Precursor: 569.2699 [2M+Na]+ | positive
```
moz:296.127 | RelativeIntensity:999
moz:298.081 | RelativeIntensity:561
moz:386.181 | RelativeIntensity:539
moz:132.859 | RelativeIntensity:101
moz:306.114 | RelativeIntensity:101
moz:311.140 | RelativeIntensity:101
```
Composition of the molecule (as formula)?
C13H23NO3S
Instrument:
Bruker timsTOF Pro 2
Energy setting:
40 eV
CCS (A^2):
244.8
